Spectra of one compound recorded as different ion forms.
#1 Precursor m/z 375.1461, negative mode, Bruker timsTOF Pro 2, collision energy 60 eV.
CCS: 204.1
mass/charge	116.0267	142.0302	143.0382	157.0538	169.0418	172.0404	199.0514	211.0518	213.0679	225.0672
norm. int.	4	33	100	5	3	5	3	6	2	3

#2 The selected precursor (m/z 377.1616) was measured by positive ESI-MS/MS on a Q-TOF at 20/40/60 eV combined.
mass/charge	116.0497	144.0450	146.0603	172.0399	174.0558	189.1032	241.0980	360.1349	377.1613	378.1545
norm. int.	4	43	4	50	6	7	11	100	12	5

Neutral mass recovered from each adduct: 376.1534 from 375.1461 as [M-H]-, 376.1543 from 377.1616 as [M+H]+.
- Chemical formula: C21H20N4O3
- Assigned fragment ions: from the [M+H]+ precursor, 360.1349 C21H18N3O3+, 241.0980 C14H13N2O2+, 189.1032 C11H13N2O+, 172.0399 C10H6NO2+, 144.0450 C9H6NO+
- Please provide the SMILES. NC(=O)c1ccc(N2CCN(C(=O)c3cnc4cc(O)ccc4c3)CC2)cc1
